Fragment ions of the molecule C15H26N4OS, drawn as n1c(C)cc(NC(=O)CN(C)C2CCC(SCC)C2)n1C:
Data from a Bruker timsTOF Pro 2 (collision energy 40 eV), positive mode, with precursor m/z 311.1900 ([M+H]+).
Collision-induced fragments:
mz = [65.0389, 67.0543, 75.0263, 110.0971, 112.0878, 112.1130, 129.0737, 172.1158]
y = [4, 51, 5, 5, 21, 7, 37, 100]
